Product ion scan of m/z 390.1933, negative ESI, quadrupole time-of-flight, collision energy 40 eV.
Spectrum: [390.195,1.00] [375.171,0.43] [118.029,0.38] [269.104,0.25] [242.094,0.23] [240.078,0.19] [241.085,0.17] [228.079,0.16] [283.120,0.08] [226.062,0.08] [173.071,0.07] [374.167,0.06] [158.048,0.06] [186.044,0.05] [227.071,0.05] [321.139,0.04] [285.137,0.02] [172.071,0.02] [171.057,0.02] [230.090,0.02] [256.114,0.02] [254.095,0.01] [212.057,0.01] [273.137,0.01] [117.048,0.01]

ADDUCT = [M-H]-
FORMULA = C22H25N5O2
NAME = 1-[3-(2-methoxyphenyl)-1H-pyrazole-5-carbonyl]-4-[1-(pyridin-3-yl)ethyl]piperazine
SMILES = COc1ccccc1-c1cc(C(=O)N2CCN(C(C)c3cccnc3)CC2)[nH]n1
